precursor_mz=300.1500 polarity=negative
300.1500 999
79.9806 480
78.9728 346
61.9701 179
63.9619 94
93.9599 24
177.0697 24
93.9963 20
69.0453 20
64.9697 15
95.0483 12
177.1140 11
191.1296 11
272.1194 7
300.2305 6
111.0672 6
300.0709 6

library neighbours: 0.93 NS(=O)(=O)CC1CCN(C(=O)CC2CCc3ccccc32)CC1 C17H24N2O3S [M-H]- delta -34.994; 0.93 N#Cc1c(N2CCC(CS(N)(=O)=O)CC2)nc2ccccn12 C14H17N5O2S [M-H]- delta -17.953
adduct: [M-H]-
neutral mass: 301.1572
formula: C12H23N5O2S
fragments: 79.9806 H2NO2S-, 78.9728 HNO2S-, 61.9701 NOS-
smiles: CCn1c(C)nnc1CN1CCCCC1CS(N)(=O)=O
instrument: Orbitrap ID-X
collision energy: merged NCE 20/45/60
